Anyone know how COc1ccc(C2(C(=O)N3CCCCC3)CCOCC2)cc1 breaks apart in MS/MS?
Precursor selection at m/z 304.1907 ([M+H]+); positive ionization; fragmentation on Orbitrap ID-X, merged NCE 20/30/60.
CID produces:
M/Z | 191.107 | 133.065 | 304.191 | 135.080 | 121.065 | 147.080 | 161.096 | 163.075
Abundance | 100.0 | 32.3 | 23.7 | 20.9 | 19.6 | 18.2 | 10.8 | 8.2
